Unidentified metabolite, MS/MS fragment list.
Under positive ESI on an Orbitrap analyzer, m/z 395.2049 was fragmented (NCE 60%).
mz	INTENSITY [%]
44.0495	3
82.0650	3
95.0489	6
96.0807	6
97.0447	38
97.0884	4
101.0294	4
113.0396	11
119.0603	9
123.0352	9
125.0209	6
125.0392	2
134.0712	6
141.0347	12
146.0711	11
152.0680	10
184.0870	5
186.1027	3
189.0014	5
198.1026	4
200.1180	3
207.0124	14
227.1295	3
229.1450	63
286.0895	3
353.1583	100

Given [M+H]+, one obtains M = 395.2049 - 1.0073 = 394.1976 Da.
How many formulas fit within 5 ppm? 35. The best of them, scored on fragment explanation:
C20H25F3N4O -1.1 ppm, 91%
C23H24F2N4 +1.8 ppm, 80%
C16H27N8O2P -4.7 ppm, 75%
C23H24F2N4 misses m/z 152.0680; C20H25F3N4O gets it as C6H9F3N+.
Highest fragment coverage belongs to C20H25F3N4O, which deviates by -1.1 ppm and has RDBE 9.
MS2 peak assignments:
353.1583 C17H20F3N4O+, loss of propene (C3H6)
229.1450 C13H17N4+, loss of C7H9F3O
152.0680 C6H9F3N+, loss of C14H17N3O
146.0711 C8H8N3+, loss of C12H18F3NO
125.0209 C4H4F3O+, loss of C16H22N4
119.0603 C7H7N2+, loss of C13H19F3N2O
96.0807 C6H10N+, loss of C14H16F3N3O
Pretty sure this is CC(C)n1c(N2CC3CN(C(=O)CCC(F)(F)F)CC3C2)nc2ccccc21 - formula checks out as C20H25F3N4O.
